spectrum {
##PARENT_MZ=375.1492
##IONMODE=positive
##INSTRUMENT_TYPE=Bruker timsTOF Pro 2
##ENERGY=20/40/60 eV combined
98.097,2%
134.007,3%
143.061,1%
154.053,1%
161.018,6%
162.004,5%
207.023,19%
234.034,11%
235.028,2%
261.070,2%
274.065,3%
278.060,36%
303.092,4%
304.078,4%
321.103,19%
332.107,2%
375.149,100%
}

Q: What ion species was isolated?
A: [M+H]+
Q: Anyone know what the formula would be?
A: C18H22N4O3S
Q: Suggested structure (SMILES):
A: NS(=O)(=O)c1cccc2c(C(=O)N3CCN(CC4CC4)CC3)nccc12
